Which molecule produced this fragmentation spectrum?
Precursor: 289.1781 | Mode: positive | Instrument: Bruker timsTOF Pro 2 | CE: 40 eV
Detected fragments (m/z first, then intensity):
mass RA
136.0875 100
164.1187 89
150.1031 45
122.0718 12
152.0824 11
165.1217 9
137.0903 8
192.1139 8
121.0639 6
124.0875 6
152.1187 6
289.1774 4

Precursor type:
[M+H]+
Candidate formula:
C14H20N6O
Moieties:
methoxy, aniline nitrogen, piperidine, pyrimidine
Give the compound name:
2-[3-(4-ethyl-4H-1,2,4-triazol-3-yl)piperidin-1-yl]-4-methoxypyrimidine
Structure, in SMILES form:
CCn1cnnc1C1CCCN(c2nccc(OC)n2)C1
